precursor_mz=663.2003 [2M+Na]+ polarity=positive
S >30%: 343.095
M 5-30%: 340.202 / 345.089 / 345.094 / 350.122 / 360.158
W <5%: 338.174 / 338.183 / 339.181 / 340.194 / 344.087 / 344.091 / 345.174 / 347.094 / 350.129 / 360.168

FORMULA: C15H17ClN4O2
INSTRUMENT: Bruker timsTOF Pro 2
COLLISION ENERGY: 20 eV
CCS: 254.4
